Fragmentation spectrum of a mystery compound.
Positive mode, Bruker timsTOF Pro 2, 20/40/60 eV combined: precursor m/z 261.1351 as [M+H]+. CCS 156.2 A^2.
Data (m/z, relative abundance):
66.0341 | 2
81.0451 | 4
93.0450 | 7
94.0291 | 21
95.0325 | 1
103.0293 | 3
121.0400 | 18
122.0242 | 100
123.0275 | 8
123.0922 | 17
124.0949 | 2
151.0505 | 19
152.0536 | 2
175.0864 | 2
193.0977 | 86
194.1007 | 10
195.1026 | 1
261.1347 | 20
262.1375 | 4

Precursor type [M+H]+; M(neutral) = 261.1351 - 1.0073 = 260.1278 Da.
Entry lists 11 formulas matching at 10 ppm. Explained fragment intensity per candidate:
C13H16N4O2 +1.9 ppm, 91%
C10H17FN4O3 -2.5 ppm, 17%
C11H21N2O3P -4.4 ppm, 17%
C12H21ClN2O2 -5.1 ppm, 8%
C8H17ClN8 +5.2 ppm, 50%
On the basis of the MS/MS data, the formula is C13H16N4O2 (+1.9 ppm; 8 rings and double bonds).
Annotated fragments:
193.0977 C10H13N2O2+, loss of C3H4N2
151.0505 C7H7N2O2+, loss of C6H10N2
123.0922 C7H11N2+, loss of C6H6N2O2
122.0242 C6H4NO2+, loss of C7H13N3
121.0400 C6H5N2O+, loss of C7H12N2O
94.0291 C5H4NO+, loss of C8H13N3O
93.0450 C5H5N2+, loss of C8H12N2O2
Rough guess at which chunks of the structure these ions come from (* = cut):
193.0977 *CC(C)CNC(=O)c1cccnc1O
151.0505 *CNC(=O)c1cccnc1O
123.0922 *CC(C)Cn1cccn1
122.0242 *C(=O)c1cccnc1O
The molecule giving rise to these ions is CC(CNC(=O)c1cccnc1O)Cn1cccn1 (C13H16N4O2).
Note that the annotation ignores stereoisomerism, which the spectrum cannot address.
